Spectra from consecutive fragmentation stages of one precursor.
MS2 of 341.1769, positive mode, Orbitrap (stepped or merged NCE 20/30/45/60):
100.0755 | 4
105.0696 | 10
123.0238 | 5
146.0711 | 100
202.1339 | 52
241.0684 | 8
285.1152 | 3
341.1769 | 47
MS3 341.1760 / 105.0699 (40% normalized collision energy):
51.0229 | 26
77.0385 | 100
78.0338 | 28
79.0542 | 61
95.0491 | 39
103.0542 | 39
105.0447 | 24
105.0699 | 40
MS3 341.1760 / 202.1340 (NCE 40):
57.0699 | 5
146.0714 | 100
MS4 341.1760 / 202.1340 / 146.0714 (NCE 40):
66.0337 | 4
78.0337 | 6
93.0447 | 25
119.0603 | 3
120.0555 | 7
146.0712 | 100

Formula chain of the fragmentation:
C19H22FN4O+, minus C7H6FNO gives C12H16N3+, minus C4H8 gives C8H8N3+
Which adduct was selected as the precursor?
[M+H]+
Best-fit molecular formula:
C19H21FN4O
Any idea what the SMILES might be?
CC(C)Cn1c(CCNC(=O)c2ccccc2F)nc2cccnc21
Compound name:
2-FLUORO-N-{2-[3-(2-METHYLPROPYL)-3H-IMIDAZO[4,5-B]PYRIDIN-2-YL]ETHYL}BENZAMIDE
